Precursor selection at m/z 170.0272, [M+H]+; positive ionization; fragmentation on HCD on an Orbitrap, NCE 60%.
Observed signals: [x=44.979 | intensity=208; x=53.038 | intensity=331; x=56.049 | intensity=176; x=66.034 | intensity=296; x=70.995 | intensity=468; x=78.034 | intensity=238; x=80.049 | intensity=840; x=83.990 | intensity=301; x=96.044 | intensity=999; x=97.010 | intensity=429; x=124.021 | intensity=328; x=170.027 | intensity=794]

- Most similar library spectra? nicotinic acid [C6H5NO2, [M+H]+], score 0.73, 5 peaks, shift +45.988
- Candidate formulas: C5HF2N5 (-0.5 ppm), C7H7NO2S (+1.0 ppm)
- Formula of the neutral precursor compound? C7H7NO2S
- Give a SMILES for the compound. C1CCc2nc(C(=O)O)sc21
